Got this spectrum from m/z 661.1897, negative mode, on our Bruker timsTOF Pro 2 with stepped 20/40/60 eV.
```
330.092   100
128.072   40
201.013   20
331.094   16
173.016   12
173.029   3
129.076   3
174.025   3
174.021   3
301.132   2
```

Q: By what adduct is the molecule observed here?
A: [2M-H]-
Q: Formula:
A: C16H17N3O3S
Q: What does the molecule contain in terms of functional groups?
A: carboxylic acid, amide, thioether, benzene ring, piperidine, pyrimidine
Q: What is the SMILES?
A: c1nc(SCC(=O)N2CCC(C(=O)O)CC2)c2ccccc2n1
